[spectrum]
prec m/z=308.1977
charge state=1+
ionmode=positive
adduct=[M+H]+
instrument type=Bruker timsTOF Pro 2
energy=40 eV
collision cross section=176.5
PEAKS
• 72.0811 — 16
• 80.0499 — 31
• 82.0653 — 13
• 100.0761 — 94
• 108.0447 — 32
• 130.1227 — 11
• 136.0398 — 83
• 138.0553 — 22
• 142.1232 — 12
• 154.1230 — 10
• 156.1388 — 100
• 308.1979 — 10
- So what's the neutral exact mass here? 307.1896
- Empirical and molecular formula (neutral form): C16H25N3O3
- Precursor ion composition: C16H26N3O3+
- Major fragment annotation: 156.1388 C9H18NO+, 136.0398 C7H6NO2+, 108.0447 C6H6NO+, 100.0761 C5H10NO+, 80.0499 C5H6N+
- Are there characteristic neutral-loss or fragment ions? 100.0761 = methylene-morpholinium
- Anyone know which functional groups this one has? amide; tertiary amine; pyridine; morpholine
- Which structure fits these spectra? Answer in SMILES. CC(C)CN1CCOC(CNC(=O)c2ccn(C)c(=O)c2)C1
